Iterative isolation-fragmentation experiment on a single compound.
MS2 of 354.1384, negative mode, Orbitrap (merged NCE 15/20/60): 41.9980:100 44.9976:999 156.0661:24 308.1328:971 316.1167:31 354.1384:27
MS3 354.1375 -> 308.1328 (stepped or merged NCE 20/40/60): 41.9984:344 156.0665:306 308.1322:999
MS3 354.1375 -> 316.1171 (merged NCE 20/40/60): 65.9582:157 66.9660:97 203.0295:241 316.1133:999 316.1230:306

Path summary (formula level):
C17H24NO5S- -(CH2O2)-> C16H22NO3S-
C17H24NO5S- -(H6S)-> C17H18NO5-
What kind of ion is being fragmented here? [M+HCOO]-
Which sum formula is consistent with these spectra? C16H23NO3S
Assigned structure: O=C(NCC1(O)CCOCC1)C1(c2cccs2)CCCC1
